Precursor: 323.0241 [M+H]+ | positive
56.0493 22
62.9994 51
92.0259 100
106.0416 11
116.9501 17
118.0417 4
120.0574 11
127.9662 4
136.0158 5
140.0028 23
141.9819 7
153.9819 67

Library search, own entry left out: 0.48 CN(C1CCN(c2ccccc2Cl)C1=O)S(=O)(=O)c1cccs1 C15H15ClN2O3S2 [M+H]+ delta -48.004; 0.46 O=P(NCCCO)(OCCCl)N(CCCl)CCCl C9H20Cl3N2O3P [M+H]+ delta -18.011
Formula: C9H18Cl3N2O2P
Formula, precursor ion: C9H19Cl3N2O2P+
Fragment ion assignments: 153.9819 C3H6ClNO2P+, 92.0259 C2H7NOP+, 62.9994 CH4OP+
Loss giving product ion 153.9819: C6H13Cl2N
What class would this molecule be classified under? Organoheterocyclic compounds > Oxazaphosphinanes > Isofamides
Canonical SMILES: C(Cl)CN(CCCl)P1(=O)OCCCN1CCCl
Common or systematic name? Trofosfamide
Which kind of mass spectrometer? Orbitrap ID-X
Which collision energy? NCE 60
